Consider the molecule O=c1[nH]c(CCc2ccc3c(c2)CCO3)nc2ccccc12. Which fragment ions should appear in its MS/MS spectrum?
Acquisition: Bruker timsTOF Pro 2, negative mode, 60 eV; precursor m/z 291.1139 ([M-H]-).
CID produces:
> <peak mz="116.038" i="11"/> <C7H4N2->
> <peak mz="116.051" i="3"/>
> <peak mz="117.045" i="13"/> <C7H5N2->
> <peak mz="130.056" i="4"/>
> <peak mz="131.060" i="4"/> <C8H7N2->
> <peak mz="157.039" i="43"/> <C9H5N2O->
> <peak mz="158.049" i="100"/> <C9H6N2O->
> <peak mz="159.056" i="53"/> <C9H7N2O->
> <peak mz="171.056" i="7"/> <C10H7N2O->
> <peak mz="171.069" i="4"/>
